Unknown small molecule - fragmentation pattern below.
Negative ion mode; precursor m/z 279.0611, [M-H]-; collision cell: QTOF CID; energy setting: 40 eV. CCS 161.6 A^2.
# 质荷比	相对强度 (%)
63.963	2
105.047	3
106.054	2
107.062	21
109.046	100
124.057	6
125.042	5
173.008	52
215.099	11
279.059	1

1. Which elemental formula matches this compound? C13H13FN2O2S
2. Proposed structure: Cc1cc(S(=O)(=O)Nc2ncccc2C)ccc1F
